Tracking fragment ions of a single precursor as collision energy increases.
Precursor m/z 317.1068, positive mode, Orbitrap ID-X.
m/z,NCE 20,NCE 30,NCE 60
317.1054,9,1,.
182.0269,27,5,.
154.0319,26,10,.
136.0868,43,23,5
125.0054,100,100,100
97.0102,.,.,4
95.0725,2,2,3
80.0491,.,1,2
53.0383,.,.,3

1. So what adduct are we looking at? [M+H]+
2. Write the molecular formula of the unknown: C15H16N4O2S
3. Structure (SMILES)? CCn1cccc1-c1noc(CNC(=O)c2sccc2C)n1
